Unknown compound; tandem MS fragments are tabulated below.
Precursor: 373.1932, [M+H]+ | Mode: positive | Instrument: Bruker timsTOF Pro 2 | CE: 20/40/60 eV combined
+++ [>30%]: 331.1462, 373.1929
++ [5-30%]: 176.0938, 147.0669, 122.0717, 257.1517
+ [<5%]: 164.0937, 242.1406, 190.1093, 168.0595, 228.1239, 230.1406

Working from [M+H]+: M = 373.1932 - 1.0073 = 372.1859 Da.
68 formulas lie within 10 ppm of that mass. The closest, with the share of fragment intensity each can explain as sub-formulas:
C21H25FN2O3 +2.7 ppm, 100%
C14H33N2O5PS +3.1 ppm, 96%
C17H24N8S +3.9 ppm, 100%
C19H22F2N6 -4.0 ppm, 99%
C24H24N2O2 +5.8 ppm, 99%
Explained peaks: C17H24N8S ties C21H25FN2O3. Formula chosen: C17H24N8S (+3.9 ppm, RDBE 10).
The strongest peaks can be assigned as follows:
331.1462 C14H19N8S+, loss of propene (C3H6)
147.0669 C7H7N4+, loss of C10H18N4S
122.0717 C6H8N3+, loss of C11H17N5S
Proposed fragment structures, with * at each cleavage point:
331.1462 *n1c(Sc2nc(C)nc3c2cnn3C)nnc1C1CCNCC1
147.0669 *c1nc(C)nc2c1cnn2C
With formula C17H24N8S, the structure that explains the spectrum is Cc1nc(Sc2nnc(C3CCNCC3)n2C(C)C)c2cnn(C)c2n1.
